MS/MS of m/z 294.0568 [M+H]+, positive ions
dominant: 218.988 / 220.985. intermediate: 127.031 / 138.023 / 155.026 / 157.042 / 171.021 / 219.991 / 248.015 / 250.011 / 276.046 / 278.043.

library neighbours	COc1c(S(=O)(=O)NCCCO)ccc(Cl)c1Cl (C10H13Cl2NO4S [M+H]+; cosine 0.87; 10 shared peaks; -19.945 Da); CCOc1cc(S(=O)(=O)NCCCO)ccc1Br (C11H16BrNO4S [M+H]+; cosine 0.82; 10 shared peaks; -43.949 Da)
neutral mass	293.0489
formula	C11H16ClNO4S
fragments	276.046 C11H15ClNO3S+, 248.015 C9H11ClNO3S+, 218.988 C8H8ClO3S+, 157.042 C8H10ClO+, 155.026 C8H8ClO+, 138.023 C3H8NO3S+, 127.031 C7H8Cl+
groups	alcohol, methoxy, sulfonamide, benzene ring, aryl chloride
smiles	COc1cc(C)c(Cl)cc1S(=O)(=O)NCCCO
instrument	Bruker timsTOF Pro 2
collision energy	20 eV
ccs	161.9
